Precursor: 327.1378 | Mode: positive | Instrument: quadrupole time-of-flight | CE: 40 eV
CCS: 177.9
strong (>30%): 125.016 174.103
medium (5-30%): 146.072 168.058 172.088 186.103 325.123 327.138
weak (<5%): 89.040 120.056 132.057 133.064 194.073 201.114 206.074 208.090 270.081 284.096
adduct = [M+H]+
neutral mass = 326.1298
diagnostic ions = 125.016 = chlorobenzyl
formula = C18H19ClN4
groups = tertiary amine; benzene ring; pyridine; piperidine; aryl chloride
smiles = Clc1cccc(CN2CCCC(c3nnc4ccccn34)C2)c1
